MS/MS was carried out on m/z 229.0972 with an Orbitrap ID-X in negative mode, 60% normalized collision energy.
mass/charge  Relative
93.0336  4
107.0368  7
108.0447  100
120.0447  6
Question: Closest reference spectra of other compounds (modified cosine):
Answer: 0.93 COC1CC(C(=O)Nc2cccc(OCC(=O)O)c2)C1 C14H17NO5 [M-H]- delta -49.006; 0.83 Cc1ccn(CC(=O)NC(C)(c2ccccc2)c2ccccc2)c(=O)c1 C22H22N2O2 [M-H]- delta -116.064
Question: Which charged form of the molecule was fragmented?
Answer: [M-H]-
Question: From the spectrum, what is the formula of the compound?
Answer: C13H14N2O2
Question: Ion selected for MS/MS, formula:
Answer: C13H13N2O2-
Question: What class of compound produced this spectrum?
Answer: Benzene and substituted derivatives / Diphenylmethanes
Question: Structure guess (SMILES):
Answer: c1cc(N)cc(Cc2cc(N)ccc2O)c1O
Question: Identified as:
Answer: 2,2'-Methylenebis(4-aminophenol)
